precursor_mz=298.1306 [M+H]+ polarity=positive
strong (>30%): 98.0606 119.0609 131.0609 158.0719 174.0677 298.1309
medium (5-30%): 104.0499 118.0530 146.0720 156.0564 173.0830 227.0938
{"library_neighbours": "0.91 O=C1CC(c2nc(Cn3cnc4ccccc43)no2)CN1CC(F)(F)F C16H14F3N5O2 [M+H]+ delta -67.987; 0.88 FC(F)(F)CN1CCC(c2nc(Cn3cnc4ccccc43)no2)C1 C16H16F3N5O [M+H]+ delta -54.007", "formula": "C15H15N5O2", "smiles": "CN1CC(c2nc(Cn3cnc4ccccc43)no2)CC1=O", "instrument": "Bruker timsTOF Pro 2", "collision_energy": "40 eV", "ccs": "163.7"}
